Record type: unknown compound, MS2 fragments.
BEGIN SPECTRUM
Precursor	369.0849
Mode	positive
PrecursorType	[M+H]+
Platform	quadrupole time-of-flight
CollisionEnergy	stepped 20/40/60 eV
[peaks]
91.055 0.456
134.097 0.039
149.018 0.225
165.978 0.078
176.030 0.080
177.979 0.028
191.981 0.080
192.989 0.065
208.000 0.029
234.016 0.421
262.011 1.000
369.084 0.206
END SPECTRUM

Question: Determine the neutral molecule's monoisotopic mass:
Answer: 368.0766
Question: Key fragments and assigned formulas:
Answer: 262.011 C11H8N3OS2+, 234.016 C10H8N3S2+, 91.055 C7H7+
Question: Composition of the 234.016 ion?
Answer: C10H8N3S2+
Question: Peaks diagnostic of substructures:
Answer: 91.055 = benzyl/tropylium
Question: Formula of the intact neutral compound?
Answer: C18H16N4OS2
Question: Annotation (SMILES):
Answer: CC(Sc1nnc2sc3ccccc3n12)C(=O)NCc1ccccc1
